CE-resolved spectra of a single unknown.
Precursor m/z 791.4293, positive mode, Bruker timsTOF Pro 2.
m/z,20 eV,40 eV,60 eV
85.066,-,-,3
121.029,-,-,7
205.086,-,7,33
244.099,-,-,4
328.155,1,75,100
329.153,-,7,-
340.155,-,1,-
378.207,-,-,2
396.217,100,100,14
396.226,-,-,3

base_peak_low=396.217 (C24H30NO4+); base_peak_high=328.155 (C19H22NO4+)
Adduct: [2M+H]+
Fragments: 396.217 C24H30NO4+, 328.155 C19H22NO4+, 205.086 C12H13O3+
Formula: C24H29NO4
Smiles: COc1ccc(N(C(=O)c2ccc(OCC3CCCO3)cc2)C(C)C2CC2)cc1
